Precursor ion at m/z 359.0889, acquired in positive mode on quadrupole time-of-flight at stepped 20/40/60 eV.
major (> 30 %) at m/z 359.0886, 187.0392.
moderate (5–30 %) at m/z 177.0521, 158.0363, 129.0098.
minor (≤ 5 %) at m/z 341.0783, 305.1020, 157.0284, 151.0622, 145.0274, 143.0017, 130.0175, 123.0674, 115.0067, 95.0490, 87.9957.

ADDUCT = [M+H]+
NEUTRAL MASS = 358.0808
PRECURSOR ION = C15H15ClF3N4O+
FORMULA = C15H14ClF3N4O
GROUPS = alcohol; aniline nitrogen; benzene ring; pyrrolidine; pyrimidine; trifluoromethyl; aryl chloride
SMILES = Nc1ncnc(N2CC(O)CC2c2cccc(C(F)(F)F)c2)c1Cl
